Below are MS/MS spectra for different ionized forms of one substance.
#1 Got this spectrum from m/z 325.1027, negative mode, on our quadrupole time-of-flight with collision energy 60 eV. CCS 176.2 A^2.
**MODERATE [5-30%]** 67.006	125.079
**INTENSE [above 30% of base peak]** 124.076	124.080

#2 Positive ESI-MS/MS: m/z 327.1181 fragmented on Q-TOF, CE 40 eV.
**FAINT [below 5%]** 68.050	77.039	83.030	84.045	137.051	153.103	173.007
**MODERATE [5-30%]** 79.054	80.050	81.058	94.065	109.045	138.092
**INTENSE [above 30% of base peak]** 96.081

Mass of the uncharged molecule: 326.1100 from 325.1027 as [M-H]-; 326.1108 from 327.1181 as [M+H]+.
formula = C15H19FN2O3S
fragments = from the [M+H]+ precursor, 138.092 C8H12NO+; 109.045 C7H6F+; 96.081 C6H10N+; 94.065 C6H8N+; 81.058 C5H7N+
smiles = Cc1cc(S(=O)(=O)NCc2ncc(C(C)(C)C)o2)ccc1F
name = N-[(5-tert-butyl-1,3-oxazol-2-yl)methyl]-4-fluoro-3-methylbenzene-1-sulfonamide
